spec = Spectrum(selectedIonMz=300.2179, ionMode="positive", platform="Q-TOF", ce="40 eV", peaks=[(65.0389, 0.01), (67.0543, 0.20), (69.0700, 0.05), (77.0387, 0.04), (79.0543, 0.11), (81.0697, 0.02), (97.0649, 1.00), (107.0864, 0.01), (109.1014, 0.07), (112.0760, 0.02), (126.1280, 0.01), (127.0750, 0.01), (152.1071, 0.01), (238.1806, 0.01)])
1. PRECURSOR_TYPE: [M+H-2H2O]+
2. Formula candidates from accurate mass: C17H29N5O2 (-1.1 ppm), C16H33NO6 (+2.9 ppm), C14H30FN5O3 (-4.5 ppm), C15H28F3N5 (+6.2 ppm), C17H34FNO2S (+6.9 ppm); 9 CHNOPSFCl formulas within 10 ppm
3. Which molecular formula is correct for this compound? C17H29N5O2
4. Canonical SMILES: CC1CC(CNC(=O)N2CCn3c(C(C)C)nnc3C2C)C(C)O1
